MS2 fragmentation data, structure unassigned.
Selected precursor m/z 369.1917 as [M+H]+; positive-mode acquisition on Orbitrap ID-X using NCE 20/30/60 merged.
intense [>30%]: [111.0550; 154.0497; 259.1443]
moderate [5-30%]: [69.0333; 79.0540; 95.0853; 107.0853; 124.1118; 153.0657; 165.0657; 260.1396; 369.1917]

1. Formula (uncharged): C20H24N4O3
2. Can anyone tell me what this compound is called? 2-{[2-(5-cyclopropyl-1,2-oxazole-3-carbonyl)-octahydrocyclopenta[c]pyrrol-3a-yl]methoxy}-5-methylpyrimidine
3. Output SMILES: c1(OCC23CCCC2CN(C(=O)c2cc(C4CC4)on2)C3)ncc(C)cn1
